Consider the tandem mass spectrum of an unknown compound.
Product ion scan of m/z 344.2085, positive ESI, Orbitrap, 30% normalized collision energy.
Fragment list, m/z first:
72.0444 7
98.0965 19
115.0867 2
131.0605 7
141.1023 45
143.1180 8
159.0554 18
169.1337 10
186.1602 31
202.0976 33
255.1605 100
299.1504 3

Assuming [M+H]+, what neutral mass results? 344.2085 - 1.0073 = 343.2012 Da.
We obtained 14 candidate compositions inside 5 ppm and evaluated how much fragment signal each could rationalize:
C9H27FN9O2P +0.8 ppm, 97%
C18H25N5O2 +1.2 ppm, 100%
C10H29N7O4S +3.1 ppm, 72%
C13H25F4N5O +5.0 ppm, 79%
Looks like C18H25N5O2 is the answer: fragments fit, +1.2 ppm, RDBE 9.
Assign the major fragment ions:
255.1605 C15H19N4+, loss of C3H7NO2
202.0976 C11H12N3O+, loss of C7H14N2O
186.1602 C9H20N3O+, loss of C9H6N2O
169.1337 C9H17N2O+, loss of C9H9N3O
159.0554 C9H7N2O+, loss of C9H19N3O
143.1180 C7H15N2O+, loss of C11H11N3O
141.1023 C7H13N2O+, loss of C11H13N3O
131.0605 C8H7N2+, loss of C10H19N3O2
98.0965 C6H12N+, loss of C12H14N4O2
Matched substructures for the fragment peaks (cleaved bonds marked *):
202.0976 *CCN(*)C(=O)Cc1[nH]nc2ccccc12
186.1602 *N1CCN(C(=O)N(C)C)CC1(C)C
169.1337 *CCN(CC(*)(C)C)C(=O)N(C)C
159.0554 *C(=O)Cc1[nH]nc2ccccc12
We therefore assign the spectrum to CN(C)C(=O)N1CCN(C(=O)Cc2[nH]nc3ccccc23)C(C)(C)C1, a compound of formula C18H25N5O2.
